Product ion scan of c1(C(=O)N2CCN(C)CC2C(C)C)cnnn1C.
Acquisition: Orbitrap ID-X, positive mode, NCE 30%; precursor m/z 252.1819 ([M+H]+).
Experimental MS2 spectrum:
113.0705 100.0 C5H9N2O+
112.1116 49.9 C7H14N+
143.1539 40.0 C8H19N2+
82.0283 39.3 C4H4NO+
56.0492 35.7 C3H6N+
169.1332 34.6 C9H17N2O+
70.0648 32.3 C4H8N+
140.1304 29.1 C8H16N2+
97.0756 27.5 C5H9N2+
125.0705 24.1 C6H9N2O+
58.0649 21.1 C3H8N+
139.1226 21.1 C8H15N2+
